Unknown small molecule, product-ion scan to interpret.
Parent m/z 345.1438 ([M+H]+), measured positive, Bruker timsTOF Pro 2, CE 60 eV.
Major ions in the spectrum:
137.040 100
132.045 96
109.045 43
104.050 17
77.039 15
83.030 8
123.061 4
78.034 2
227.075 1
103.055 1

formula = C19H21FN2OS
smiles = Cc1cccc(C(=O)Nc2ccccc2CN2CCSCC2)c1F
